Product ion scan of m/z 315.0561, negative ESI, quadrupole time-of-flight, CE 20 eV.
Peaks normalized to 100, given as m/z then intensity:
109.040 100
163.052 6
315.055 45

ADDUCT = [M-H]-
FORMULA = C14H12N4O3S
FRAGMENTS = 163.052 C8H7N2O2-, 109.040 C5H5N2O-
GROUPS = amide, pyridine, thiophene
SMILES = c1ccc(O)c(NC(=O)CCc2nc(-c3ccsc3)no2)n1
